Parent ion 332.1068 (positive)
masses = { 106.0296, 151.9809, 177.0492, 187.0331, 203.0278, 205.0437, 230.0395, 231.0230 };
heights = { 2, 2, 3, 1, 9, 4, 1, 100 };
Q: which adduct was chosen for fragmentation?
[M+H]+
Enter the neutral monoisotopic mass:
331.0991
Composition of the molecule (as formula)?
C16H17N3O3S
Canonical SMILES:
O=C(Nc1ccsc1C(=O)NC1CCCOC1)c1ccncc1
Instrument:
Bruker timsTOF Pro 2
Energy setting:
40 eV
CCS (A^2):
188.4
